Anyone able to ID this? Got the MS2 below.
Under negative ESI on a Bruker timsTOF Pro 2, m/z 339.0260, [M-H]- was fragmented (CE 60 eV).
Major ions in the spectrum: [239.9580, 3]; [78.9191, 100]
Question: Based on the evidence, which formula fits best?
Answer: C13H14BrFN4O
Question: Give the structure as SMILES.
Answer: CCCNC(=O)Cn1cc(Br)c(-c2ccc(F)cn2)n1
